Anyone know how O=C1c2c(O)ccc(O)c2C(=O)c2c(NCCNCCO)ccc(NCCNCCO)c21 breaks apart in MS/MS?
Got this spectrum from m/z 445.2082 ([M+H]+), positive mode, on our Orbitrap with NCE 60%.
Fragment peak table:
88.0753	100	C4H10NO+
70.0647	60	C4H8N+
44.0493	11	C2H6N+
74.0597	8	C3H8NO+
283.0711	7	C15H11N2O4+
45.0333	6	C2H5O+
42.0337	6	C2H4N+
279.0764	5	C16H11N2O3+
56.0492	4	C3H6N+
267.0760	3	C15H11N2O3+
297.0867	3	C16H13N2O4+
255.0763	3	C14H11N2O3+
280.0611	2	C16H10NO4+
68.0491	2	C4H6N+
